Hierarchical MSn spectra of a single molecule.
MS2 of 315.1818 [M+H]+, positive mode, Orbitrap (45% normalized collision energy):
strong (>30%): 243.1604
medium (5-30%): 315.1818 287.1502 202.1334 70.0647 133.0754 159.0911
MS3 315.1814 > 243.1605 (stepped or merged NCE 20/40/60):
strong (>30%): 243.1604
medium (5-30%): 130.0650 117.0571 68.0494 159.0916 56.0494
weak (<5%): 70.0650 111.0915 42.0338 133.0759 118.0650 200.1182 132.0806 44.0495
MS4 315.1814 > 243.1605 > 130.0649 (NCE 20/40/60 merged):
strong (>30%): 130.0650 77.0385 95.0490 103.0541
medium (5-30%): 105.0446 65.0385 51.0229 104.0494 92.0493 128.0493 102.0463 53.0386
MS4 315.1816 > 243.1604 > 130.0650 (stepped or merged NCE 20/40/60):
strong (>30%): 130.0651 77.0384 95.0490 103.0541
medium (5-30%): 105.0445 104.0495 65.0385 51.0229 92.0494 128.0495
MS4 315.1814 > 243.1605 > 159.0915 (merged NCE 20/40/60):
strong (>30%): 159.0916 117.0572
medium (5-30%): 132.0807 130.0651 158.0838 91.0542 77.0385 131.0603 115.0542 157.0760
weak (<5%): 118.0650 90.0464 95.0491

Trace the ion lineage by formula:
C17H23N4O2+ -(C3H4O2)-> C14H19N4+ -(C4H8N2)-> C10H11N2+
Question: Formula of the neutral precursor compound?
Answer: C17H22N4O2
Question: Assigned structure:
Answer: N1(C(=O)OCC)CCN(c2cc(C)nn2-c2ccccc2)CC1
